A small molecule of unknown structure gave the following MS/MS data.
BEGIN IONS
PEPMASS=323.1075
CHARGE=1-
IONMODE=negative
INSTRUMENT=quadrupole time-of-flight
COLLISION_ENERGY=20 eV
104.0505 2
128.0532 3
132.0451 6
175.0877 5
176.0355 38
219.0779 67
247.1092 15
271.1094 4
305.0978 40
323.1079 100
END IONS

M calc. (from [M-H]-): 323.1075 + 1.0073 = 324.1148 Da
Mass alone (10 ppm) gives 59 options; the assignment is C15H20N2O4S, error +1.2 ppm, RDBE 7.
Fragment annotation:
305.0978 C15H17N2O3S-, loss of water (H2O)
247.1092 C13H15N2O3-, loss of C2H4OS
219.0779 C11H11N2O3-, loss of C4H8OS
176.0355 C9H6NO3-, loss of C6H13NOS
175.0877 C10H11N2O-, loss of C5H8O3S
132.0451 C8H6NO-, loss of C7H13NO3S
128.0532 C6H10NS-, loss of C9H9NO4
Putative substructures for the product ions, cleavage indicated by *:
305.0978 *C(=O)c1cccc(CNC(=O)N2CCS(=O)CC(C)C2)c1
176.0355 *C(=O)NCc1cccc(C(=O)O)c1
So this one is 3-{[(6-methyl-1-oxo-1lambda4,4-thiazepane-4-carbonyl)amino]methyl}benzoic acid, C15H20N2O4S, with SMILES CC1CN(C(=O)NCc2cccc(C(=O)O)c2)CCS(=O)C1.
A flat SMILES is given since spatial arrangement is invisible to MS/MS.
